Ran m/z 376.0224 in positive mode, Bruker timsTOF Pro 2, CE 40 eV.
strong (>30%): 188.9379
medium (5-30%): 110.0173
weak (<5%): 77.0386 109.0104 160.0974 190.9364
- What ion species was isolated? [M+H]+
- Neutral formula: C14H18BrNO4S
- What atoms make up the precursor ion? C14H19BrNO4S+
- Fragment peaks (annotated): 188.9379 C6H6BrS+, 160.0974 C7H14NO3+, 110.0173 C6H6S+
- Which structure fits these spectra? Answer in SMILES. CC(C(=O)N(CC(=O)O)C1CCOCC1)c1ccc(Br)s1
- Assigned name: 2-[2-(5-bromothiophen-2-yl)-N-(oxan-4-yl)propanamido]acetic acid
